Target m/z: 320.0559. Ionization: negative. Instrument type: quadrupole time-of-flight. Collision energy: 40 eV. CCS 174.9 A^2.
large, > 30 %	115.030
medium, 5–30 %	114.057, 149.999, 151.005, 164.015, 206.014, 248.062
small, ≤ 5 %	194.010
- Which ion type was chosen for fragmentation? [M-H]-
- Give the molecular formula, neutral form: C13H12ClN5O3
- Please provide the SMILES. C1CC(C(=O)O)CN1C(=O)c1ccc(-n2cnnn2)cc1Cl
- So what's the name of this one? 1-[2-chloro-4-(1H-1,2,3,4-tetrazol-1-yl)benzoyl]pyrrolidine-3-carboxylic acid
